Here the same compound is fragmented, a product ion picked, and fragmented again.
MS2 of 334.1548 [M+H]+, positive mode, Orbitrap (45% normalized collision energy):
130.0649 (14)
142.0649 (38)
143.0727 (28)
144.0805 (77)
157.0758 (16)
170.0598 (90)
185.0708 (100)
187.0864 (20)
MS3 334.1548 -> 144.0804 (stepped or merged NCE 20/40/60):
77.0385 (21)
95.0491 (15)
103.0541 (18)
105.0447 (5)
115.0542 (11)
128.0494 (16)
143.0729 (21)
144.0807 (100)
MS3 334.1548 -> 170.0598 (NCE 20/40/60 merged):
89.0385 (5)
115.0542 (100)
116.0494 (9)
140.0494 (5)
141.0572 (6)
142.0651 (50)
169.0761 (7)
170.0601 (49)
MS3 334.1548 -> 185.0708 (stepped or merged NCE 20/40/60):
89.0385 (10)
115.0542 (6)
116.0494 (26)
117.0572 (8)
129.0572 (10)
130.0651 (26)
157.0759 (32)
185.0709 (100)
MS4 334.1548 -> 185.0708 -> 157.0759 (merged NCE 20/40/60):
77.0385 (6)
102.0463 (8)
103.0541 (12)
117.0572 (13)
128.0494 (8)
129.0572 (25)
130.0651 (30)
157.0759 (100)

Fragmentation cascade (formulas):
C20H20N3O2+ -(C10H10N2O2)-> C10H10N+
C20H20N3O2+ -(C9H12N2O)-> C11H8NO+
C20H20N3O2+ -(C9H11NO)-> C11H9N2O+ -(CO)-> C10H9N2+
FORMULA: C20H19N3O2
SMILES: CCOc1ccccc1C=NNC(=O)c1cc2ccccc2nc1C
